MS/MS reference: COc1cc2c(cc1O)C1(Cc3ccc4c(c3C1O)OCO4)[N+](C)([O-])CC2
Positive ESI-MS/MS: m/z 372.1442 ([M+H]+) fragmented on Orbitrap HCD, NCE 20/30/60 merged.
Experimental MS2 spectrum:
**strong, over 30%** 372.144 [C20H22NO6+],354.134 [C20H20NO5+],337.131 [C20H19NO4+],325.107 [C19H17O5+],307.097 [C19H15O4+],295.097 [C18H15O4+],277.086 [C18H13O3+]
**medium, 5 to 30%** 234.068 [C16H10O2+]
